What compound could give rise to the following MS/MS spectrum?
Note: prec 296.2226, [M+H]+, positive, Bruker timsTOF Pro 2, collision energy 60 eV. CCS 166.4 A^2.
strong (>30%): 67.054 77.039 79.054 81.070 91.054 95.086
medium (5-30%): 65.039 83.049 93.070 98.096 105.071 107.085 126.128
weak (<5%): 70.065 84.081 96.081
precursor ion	C17H30NO3+
fragments	95.086 C7H11+, 93.070 C7H9+, 91.054 C7H7+, 83.049 C5H7O+, 81.070 C6H9+, 79.054 C6H7+, 77.039 C6H5+, 67.054 C5H7+
formula	C17H29NO3
rdbe	4
groups	amide, alcohol, piperidine
smiles	C1(CC)(CO)CCCN(C(=O)C2(C3CC3)CCOCC2)C1
